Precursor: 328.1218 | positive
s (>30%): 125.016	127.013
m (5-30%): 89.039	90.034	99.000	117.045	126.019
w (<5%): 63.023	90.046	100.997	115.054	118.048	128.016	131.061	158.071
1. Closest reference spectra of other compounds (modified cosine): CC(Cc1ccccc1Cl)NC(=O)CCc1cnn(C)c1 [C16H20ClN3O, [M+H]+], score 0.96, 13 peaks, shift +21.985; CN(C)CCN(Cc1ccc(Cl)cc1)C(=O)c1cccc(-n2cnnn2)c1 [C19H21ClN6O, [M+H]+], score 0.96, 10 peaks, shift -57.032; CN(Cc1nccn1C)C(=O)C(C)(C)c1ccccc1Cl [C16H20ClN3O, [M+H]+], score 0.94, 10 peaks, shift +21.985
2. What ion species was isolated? [M+H]+
3. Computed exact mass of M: 327.1138
4. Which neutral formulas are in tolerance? C11H17F4N5S (+1.4 ppm), C18H18ClN3O (+2.1 ppm), C8H18F5N5OS (-2.1 ppm), C17H23Cl2NO (-3.5 ppm); 48 CHNOPSFCl formulas within 10 ppm
5. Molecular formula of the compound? C18H18ClN3O
6. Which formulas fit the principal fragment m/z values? 125.016 C7H6Cl+; 117.045 C7H5N2+; 89.039 C7H5+
7. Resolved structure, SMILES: Cc1nc(C(=O)N(C)C(C)Cc2ccc(Cl)cc2)ccc1C#N
8. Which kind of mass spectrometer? Bruker timsTOF Pro 2
9. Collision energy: 60 eV
10. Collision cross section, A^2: 171.2
